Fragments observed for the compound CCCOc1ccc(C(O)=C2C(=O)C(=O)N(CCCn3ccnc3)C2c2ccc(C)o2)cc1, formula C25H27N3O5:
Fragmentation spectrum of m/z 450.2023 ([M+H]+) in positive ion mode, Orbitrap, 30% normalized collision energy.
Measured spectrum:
163.0754 100
246.0762 42
382.1651 19
297.1126 7
121.0285 5
190.0500 4
202.0865 3
450.2028 2
